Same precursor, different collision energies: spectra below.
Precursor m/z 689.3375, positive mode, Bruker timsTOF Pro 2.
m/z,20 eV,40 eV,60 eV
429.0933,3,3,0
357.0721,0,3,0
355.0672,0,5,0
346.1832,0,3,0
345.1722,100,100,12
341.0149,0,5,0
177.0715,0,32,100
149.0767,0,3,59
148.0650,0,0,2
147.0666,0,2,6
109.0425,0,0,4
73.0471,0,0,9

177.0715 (C11H10FO+) becomes the base peak at high energy, while 345.1722 (C18H22FN4O2+) holds that role at low energy.
adduct: [2M+H]+
fragments: 345.1722 C18H22FN4O2+; 177.0715 C11H10FO+
formula: C18H21FN4O2
smiles: O=C(N1CCCC(c2nc(=O)[nH][nH]2)C1)C1(Cc2ccccc2F)CC1
